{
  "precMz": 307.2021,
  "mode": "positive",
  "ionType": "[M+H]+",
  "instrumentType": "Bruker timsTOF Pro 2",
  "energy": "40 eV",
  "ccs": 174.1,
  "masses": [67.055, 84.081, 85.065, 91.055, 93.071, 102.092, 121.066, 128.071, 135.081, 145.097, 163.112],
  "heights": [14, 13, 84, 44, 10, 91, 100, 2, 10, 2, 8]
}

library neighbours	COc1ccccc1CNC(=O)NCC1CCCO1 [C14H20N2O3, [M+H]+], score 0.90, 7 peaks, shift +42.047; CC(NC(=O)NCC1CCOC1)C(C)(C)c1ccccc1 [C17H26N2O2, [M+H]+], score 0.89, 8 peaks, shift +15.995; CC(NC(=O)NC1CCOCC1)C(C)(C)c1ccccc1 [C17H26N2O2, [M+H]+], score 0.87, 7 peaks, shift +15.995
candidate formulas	C17H26N2O3 (+1.6 ppm), C14H27FN2O4 (-2.2 ppm), C10H23FN8O2 (+6.6 ppm); 14 CHNOPSFCl formulas within 10 ppm
formula	C17H26N2O3
fragments	121.066 C8H9O+; 102.092 C5H12NO+; 91.055 C7H7+; 85.065 C5H9O+; 67.055 C5H7+
rdbe	6
smiles	COc1ccccc1CC(C)(C)NC(=O)NCC1CCCO1
